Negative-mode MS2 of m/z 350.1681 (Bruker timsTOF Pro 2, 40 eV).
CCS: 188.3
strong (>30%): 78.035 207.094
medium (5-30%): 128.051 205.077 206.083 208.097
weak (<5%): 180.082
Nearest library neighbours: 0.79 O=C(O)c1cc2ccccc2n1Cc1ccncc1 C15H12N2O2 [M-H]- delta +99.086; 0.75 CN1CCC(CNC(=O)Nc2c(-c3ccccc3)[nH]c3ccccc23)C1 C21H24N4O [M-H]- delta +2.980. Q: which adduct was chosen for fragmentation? [M-H]-. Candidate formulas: C15H27ClF5N (+0.4 ppm), C13H24ClF2N7 (+1.1 ppm), C21H22FN3O (+2.0 ppm); 41 CHNOPSFCl formulas within 10 ppm. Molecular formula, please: C21H22FN3O. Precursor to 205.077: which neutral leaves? C7H12FNO. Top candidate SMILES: c12ccccc1cc(C(=O)NCCC1(F)CCC1)n2Cc1ccncc1.
